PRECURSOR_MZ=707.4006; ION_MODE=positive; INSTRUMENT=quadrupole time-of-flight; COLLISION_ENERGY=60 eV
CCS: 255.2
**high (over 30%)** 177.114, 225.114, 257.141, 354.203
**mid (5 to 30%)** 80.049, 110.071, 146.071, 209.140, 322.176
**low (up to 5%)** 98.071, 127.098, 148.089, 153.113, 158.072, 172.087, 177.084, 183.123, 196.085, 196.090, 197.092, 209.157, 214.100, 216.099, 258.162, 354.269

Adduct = [2M+H]+
Formula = C18H23N7O
Fragments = 257.141 C14H17N4O+, 225.114 C13H13N4+, 177.114 C9H13N4+
Smiles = COC1CC(c2nc(-c3cccnc3)c[nH]2)N(Cc2nnc(C)n2C)C1
